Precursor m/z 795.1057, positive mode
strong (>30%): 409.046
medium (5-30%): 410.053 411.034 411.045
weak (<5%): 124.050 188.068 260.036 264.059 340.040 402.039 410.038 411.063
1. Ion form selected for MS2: [2M+Na]+
2. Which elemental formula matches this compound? C16H16F2N2O3S2
3. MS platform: Bruker timsTOF Pro 2
4. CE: 60 eV
5. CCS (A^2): 257.1
